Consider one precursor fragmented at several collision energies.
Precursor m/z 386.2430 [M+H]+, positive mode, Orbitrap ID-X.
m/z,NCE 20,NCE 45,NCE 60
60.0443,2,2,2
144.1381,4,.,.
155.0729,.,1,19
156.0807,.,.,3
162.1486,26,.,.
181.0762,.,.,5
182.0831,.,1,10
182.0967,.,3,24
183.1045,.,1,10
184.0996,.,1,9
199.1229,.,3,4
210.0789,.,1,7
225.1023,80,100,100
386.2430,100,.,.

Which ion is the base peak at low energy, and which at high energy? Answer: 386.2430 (C22H32N3O3+) and 225.1023 (C14H13N2O+), respectively.
1. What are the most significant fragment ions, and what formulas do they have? 225.1023 C14H13N2O+; 183.1045 C13H13N+; 182.0967 C13H12N+; 182.0831 C12H10N2+; 162.1486 C8H20NO2+; 155.0729 C11H9N+
2. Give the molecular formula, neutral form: C22H31N3O3
3. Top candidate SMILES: c1cc(-c2ccc(C(C)NC(=O)NC(CO)CC(O)C(C)(C)C)cc2)ccn1
